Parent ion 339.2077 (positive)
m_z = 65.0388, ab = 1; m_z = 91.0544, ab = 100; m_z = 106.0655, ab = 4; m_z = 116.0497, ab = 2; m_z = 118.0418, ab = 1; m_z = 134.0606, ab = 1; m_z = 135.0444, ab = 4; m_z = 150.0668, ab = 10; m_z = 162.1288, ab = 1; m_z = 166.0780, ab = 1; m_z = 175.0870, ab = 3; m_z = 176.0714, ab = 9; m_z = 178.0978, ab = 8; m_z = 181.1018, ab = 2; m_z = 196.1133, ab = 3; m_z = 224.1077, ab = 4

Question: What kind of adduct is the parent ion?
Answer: [M+H]+
Question: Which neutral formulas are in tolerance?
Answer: C12H28FN6O2P (+2.6 ppm), C21H26N2O2 (+2.9 ppm), C13H31ClN6S (-4.5 ppm), C11H30N8S2 (-9.1 ppm); 29 CHNOPSFCl formulas within 10 ppm
Question: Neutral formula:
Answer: C21H26N2O2
Question: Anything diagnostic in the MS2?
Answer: 91.0544 = benzyl/tropylium
Question: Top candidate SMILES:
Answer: C(=O)(c1ccc(CNC(C)=O)cc1)N(Cc1ccccc1)C(C)CC
Question: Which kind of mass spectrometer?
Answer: Bruker timsTOF Pro 2
Question: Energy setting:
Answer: 40 eV
Question: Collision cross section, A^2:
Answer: 184.9
